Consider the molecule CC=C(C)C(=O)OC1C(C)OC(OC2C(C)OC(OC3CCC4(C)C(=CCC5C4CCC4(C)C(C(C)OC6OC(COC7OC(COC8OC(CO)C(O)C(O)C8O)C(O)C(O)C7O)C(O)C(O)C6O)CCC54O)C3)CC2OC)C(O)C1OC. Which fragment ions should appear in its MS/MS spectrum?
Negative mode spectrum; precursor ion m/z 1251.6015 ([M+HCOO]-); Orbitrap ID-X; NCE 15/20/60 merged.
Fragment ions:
71.013 Th / 100 = C3H3O2-
73.029 Th / 42 = C3H5O2-
83.013 Th / 16 = C4H3O2-
85.029 Th / 65 = C4H5O2-
89.024 Th / 24 = C3H5O3-
101.024 Th / 69 = C4H5O3-
113.024 Th / 38 = C5H5O3-
179.056 Th / 28 = C6H11O6-
